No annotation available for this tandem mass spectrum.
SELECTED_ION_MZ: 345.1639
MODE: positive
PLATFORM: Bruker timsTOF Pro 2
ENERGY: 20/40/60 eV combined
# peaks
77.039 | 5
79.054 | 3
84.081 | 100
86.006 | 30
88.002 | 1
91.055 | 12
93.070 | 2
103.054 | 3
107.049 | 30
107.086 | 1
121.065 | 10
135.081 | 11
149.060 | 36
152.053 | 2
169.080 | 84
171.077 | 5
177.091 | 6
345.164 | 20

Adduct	[M+H]+
Formula	C19H24N2O2S
Name	3-(2-ethoxyphenyl)-1-[2-(1,3-thiazol-2-yl)piperidin-1-yl]propan-1-one
Smiles	C1(c2nccs2)CCCCN1C(=O)CCc1ccccc1OCC
